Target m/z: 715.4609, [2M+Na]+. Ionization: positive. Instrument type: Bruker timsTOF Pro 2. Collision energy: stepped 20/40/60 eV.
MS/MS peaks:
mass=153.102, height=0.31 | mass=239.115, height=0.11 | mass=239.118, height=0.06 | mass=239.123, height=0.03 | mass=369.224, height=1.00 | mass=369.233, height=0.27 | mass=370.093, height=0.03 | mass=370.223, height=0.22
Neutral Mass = 346.2369
Formula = C19H30N4O2
Precursor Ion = C38H60N8NaO4+
Fragments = 239.115 C13H16N2NaO+, 153.102 C8H13N2O+
Groups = tertiary amine, aniline nitrogen, urea, benzene ring, morpholine, pyrrolidine
Smiles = C(CN1CCOCC1)NC(=O)NC(C)c1cccc(N2CCCC2)c1
